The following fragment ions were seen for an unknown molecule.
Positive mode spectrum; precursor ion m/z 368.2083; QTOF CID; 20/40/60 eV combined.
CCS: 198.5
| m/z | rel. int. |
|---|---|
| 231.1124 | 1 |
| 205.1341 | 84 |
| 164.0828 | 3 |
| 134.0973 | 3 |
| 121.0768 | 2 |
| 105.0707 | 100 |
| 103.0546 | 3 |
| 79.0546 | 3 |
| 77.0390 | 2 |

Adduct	[M+H]+
Formula	C20H25N5O2
Smiles	Cc1ccc(CN2CCC(NC(=O)NC3CCc4[nH]ncc4C3)C2=O)cc1
